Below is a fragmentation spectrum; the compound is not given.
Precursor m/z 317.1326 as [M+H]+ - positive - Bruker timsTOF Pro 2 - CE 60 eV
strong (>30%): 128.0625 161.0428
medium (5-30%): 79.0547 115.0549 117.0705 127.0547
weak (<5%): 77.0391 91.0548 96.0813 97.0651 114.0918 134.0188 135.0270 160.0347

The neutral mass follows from [M+H]+ as 317.1326 - 1.0073 = 316.1253 Da.
Formula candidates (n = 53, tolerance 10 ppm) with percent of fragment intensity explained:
C14H21FN2O3S -1.2 ppm, 96%
C17H20N2O2S +2.5 ppm, 100%
C10H17FN8OS +7.3 ppm, 100%
Candidate C17H20N2O2S preferred (+2.5 ppm, RDBE 9); candidates such as C10H17FN8OS achieve the same coverage only with more heteroatom kinds.
Diagnostic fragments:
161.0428 C10H9S+, loss of C7H12N2O2
114.0918 C6H12NO+, loss of C11H9NOS
97.0651 C6H9O+, loss of C11H12N2OS
79.0547 C6H7+, loss of C11H14N2O2S
77.0391 C6H5+, loss of C11H16N2O2S; phenyl
Portions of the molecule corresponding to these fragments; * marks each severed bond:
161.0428 *C(C)c1csc2ccccc12
114.0918 *NC1CC2CCC1O2
97.0651 *C1CC2CCC1O2
Best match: C1C2CCC(O2)C1NC(=O)NC(C)c1csc2ccccc12 [C17H20N2O2S]
